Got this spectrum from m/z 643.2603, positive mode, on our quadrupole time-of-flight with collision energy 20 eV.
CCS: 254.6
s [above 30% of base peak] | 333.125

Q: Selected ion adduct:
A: [2M+Na]+
Q: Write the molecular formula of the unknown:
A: C15H22N2O3S
